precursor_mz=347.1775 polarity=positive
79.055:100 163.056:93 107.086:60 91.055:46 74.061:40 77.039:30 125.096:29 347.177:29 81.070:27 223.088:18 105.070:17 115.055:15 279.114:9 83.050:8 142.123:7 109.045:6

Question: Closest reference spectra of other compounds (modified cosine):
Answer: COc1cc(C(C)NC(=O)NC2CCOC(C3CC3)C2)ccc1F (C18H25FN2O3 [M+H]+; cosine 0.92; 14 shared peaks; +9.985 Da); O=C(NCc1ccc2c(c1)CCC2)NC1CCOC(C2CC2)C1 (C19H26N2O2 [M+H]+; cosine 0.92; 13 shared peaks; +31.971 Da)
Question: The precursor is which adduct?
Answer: [M+H]+
Question: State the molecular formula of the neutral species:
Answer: C19H23FN2O3
Question: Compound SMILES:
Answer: Cc1c(CNC(=O)NC2CCOC(C3CC3)C2)oc2ccc(F)cc12
Question: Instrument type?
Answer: Bruker timsTOF Pro 2
Question: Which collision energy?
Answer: 20/40/60 eV combined
